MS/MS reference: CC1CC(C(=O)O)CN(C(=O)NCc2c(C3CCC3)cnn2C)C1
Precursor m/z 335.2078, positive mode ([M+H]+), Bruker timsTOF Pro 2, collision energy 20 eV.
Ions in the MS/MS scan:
**dominant (> 30 %)** 137.1080 / 335.2083
**intermediate (5–30 %)** 170.0818 / 192.1140 / 199.1081
**minor (≤ 5 %)** 142.0869 / 144.1026 / 149.1082
